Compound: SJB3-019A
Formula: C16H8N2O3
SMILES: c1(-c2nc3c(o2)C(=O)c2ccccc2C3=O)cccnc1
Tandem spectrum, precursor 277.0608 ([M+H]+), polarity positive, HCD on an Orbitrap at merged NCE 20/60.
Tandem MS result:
277.0614:100[C16H9N2O3+] 79.0417:67[C5H5N+] 105.0448:22 78.0339:17[C5H4N+] 106.0288:16 96.0444:12 111.0316:9 166.0655:5 249.0665:4[C15H9N2O2+] 221.0716:2[C14H9N2O+] 52.0309:2
